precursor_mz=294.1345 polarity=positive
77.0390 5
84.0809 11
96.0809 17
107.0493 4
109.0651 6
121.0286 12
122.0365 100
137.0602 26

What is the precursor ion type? [M+H]+. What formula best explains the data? C15H19NO5. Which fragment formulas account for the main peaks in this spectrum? 137.0602 C8H9O2+; 122.0365 C7H6O2+; 121.0286 C7H5O2+; 96.0809 C6H10N+; 84.0809 C5H10N+. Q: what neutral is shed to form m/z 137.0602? C7H11NO3. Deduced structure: c1ccc(OCC(=O)NC2(C(=O)O)CCCC2)c(OC)c1. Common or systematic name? 1-[2-(2-methoxyphenoxy)acetamido]cyclopentane-1-carboxylic acid. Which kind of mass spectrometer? Bruker timsTOF Pro 2. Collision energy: 40 eV. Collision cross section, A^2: 165.4.
